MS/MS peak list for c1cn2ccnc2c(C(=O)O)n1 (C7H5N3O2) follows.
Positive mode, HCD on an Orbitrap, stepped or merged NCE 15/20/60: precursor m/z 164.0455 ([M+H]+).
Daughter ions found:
42.034 6; 52.018 4; 66.034 12; 93.044 16; 97.039 4; 120.055 100 C6H6N3+; 164.046 5 C7H6N3O2+
